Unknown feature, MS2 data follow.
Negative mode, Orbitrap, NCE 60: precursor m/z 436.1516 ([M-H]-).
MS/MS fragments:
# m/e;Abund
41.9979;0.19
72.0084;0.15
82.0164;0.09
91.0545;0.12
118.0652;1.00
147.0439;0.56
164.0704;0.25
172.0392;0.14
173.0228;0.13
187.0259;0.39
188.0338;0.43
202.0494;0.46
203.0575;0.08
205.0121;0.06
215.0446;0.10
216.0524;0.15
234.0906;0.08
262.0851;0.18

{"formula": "C23H23N3O6", "smiles": "c1(-c2ccc(OC)c(OC)c2)ccc(=O)n(CC(=O)NC(Cc2ccccc2)C(=O)O)n1"}
